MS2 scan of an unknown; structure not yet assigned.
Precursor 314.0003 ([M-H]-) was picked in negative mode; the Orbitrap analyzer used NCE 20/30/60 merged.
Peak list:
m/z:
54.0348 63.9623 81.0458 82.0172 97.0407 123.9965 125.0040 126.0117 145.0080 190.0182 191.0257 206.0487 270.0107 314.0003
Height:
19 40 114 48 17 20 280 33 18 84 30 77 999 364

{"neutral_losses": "CO2 (carbon dioxide) to 270.0107", "formula": "C11H10ClN3O4S", "groups": "carboxylic acid; aniline nitrogen; sulfonamide; benzene ring; pyrazole; aryl chloride", "smiles": "Cn1nccc1S(=O)(=O)Nc1ccc(Cl)cc1C(=O)O", "name": "5-chloro-2-(1-methyl-1H-pyrazole-5-sulfonamido)benzoic acid"}
